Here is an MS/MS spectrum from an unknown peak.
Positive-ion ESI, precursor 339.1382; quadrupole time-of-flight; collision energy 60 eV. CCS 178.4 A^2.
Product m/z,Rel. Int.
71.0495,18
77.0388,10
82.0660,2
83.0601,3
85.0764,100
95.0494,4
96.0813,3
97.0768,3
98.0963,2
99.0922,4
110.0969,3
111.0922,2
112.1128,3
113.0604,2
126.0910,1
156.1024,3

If [M+H]+ is correct, the neutral compound is 339.1382 - 1.0073 = 338.1309 Da.
68 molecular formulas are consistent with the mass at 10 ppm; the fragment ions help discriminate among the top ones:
C9H22N8O2S2 +0.6 ppm, 100%
C11H17F3N6O3 -1.5 ppm, 100%
C14H16F2N6O2 +1.9 ppm, 100%
C16H22N2O4S +2.6 ppm, 100%
C13H20F2N2O6 +5.9 ppm, 100%
Candidates C16H22N2O4S and C9H22N8O2S2 share identical fragment coverage; final call C16H22N2O4S (+2.6 ppm, RDBE 7).
Explaining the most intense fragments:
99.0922 C5H11N2+, loss of C11H12O4S
97.0768 C5H9N2+, loss of C11H14O4S
96.0813 C6H10N+, loss of C10H13NO4S
95.0494 C6H7O+, loss of C10H16N2O3S
85.0764 C4H9N2+, loss of C12H14O4S
83.0601 C4H7N2+, loss of C12H16O4S
77.0388 C6H5+, loss of C10H18N2O4S; phenyl
71.0495 C4H7O+, loss of C12H16N2O3S
The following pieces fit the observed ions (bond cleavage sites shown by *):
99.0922 *CN1CCN(*)CC1
97.0768 *CN1CCN(*)CC1
95.0494 *CC1(CC(*)=O)CC1
85.0764 *N1CCN(*)CC1
Taken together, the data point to O=C(O)CC1(CN2CCN(S(=O)(=O)c3ccccc3)CC2)CC1 (C16H22N2O4S).
